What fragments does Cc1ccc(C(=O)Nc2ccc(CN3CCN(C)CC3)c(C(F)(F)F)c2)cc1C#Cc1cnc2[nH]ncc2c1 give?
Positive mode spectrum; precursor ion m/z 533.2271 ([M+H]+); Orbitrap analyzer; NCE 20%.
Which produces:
tall, >30%: m/z 101.1070 [C5H13N2+]	260.0822 [C16H10N3O+]
medium, 5-30%: m/z 99.0914 [C5H11N2+]	433.1287 [C24H16F3N4O+]	533.2284 [C29H28F3N6O+]
